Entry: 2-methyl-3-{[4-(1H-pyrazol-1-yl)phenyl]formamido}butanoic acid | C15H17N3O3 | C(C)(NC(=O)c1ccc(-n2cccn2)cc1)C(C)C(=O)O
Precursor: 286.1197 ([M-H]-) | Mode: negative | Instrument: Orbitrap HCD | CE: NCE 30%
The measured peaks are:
{"peak_mz": [41.998,73.029,186.067,286.119], "relInt": [41,7,100,14], "ann": ["CNO-","C3H5O2-","C10H8N3O-","C15H16N3O3-"]}
